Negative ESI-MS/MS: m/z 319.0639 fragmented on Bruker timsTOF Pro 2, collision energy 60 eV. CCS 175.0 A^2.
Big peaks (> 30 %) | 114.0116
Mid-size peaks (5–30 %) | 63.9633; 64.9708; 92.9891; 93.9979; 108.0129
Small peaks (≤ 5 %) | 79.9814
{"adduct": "[M-H]-", "formula": "C11H17ClN4O3S", "rdbe": "5", "smiles": "N(C)S(=O)(=O)N1CCN(C(=O)c2cc(Cl)cn2C)CC1"}
